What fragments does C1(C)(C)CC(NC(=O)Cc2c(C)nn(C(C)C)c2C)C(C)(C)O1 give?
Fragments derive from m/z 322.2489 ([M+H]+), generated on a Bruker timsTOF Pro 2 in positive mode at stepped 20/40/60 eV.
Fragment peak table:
67.055;3 C5H7+
68.050;2 C4H6N+
70.065;2 C4H8N+
81.070;2 C6H9+
86.097;2 C5H12N+
109.077;56 C6H9N2+
109.102;8 C8H13+
126.128;15 C8H16N+
137.072;12 C7H9N2O+
151.123;3 C9H15N2+
154.098;5 C7H12N3O+
262.192;3 C15H24N3O+
280.203;26 C15H26N3O2+
322.250;100 C18H32N3O2+
